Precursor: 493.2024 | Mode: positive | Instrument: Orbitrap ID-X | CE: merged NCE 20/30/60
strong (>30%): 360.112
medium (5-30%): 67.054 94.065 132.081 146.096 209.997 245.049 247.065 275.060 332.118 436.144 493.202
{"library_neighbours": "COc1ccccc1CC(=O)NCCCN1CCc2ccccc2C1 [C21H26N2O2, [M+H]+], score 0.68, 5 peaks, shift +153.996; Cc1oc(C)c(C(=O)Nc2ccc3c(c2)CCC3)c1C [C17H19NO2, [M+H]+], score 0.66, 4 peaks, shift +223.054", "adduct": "[M+H]+", "formula": "C25H28N6O3S", "precursor_ion": "C25H29N6O3S+", "class": "Tetrahydroisoquinolines", "smiles": "O=C(NC1CC1)C1CCCN(c2nc3ncn(CC(=O)N4CCc5ccccc5C4)c(=O)c3s2)C1"}
